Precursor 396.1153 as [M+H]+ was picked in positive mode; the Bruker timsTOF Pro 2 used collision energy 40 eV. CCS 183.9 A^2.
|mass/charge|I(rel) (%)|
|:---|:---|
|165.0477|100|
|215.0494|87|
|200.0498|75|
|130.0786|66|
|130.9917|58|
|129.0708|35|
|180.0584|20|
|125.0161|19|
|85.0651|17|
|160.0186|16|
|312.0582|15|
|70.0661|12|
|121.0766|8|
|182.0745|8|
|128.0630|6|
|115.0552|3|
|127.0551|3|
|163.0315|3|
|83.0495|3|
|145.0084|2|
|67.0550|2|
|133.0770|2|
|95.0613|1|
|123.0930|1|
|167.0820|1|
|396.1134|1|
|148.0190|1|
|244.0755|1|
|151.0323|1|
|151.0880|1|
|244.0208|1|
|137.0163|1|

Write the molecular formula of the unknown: C18H22ClN3O3S. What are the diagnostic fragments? 70.0661 = pyrrolinium (proline/pyrrolidine immonium). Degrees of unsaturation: 9. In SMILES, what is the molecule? O1CCC(n2cc(S(=O)(=O)N3CCCC3c3ccccc3Cl)cn2)CC1. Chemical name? 4-{[2-(2-chlorophenyl)pyrrolidin-1-yl]sulfonyl}-1-(oxan-4-yl)-1H-pyrazole.
